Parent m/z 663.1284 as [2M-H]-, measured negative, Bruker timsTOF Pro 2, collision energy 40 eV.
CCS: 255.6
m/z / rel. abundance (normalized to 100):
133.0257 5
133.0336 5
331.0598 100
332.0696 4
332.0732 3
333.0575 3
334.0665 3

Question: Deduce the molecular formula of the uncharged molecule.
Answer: C15H13ClN4O3
